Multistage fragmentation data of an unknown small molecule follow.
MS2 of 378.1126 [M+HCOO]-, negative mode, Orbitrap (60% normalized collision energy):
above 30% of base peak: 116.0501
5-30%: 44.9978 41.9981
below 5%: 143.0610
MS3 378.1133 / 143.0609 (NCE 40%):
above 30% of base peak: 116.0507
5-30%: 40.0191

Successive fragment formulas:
C17H20N3O5S-, minus C8H13NO5S gives C9H7N2-
Formula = C16H19N3O3S
Smiles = O=C(NCC1CCCS(=O)(=O)C1)c1ccnn1-c1ccccc1
